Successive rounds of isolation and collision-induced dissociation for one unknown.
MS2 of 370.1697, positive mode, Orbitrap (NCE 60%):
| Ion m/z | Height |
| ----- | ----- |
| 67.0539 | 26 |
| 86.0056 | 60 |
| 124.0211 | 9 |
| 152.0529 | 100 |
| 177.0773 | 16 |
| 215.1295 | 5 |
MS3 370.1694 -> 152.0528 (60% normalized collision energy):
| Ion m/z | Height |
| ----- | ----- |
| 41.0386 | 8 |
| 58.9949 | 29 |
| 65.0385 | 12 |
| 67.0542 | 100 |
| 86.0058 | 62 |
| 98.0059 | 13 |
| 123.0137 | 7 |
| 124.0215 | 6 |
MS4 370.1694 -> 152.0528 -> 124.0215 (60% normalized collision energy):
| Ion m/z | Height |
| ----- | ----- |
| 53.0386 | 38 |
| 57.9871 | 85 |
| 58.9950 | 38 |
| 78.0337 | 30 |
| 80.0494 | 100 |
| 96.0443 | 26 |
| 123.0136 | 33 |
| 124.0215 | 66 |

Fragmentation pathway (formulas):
C19H24N5OS+ -(C11H14N4O)-> C8H10NS+ -(C2H4)-> C6H6NS+
Which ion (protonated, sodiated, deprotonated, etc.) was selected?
[M+H]+
Chemical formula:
C19H23N5OS
Can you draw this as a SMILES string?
Cc1cc(C(=O)NC2(c3nccs3)CCCC2)c2cnn(C(C)C)c2n1
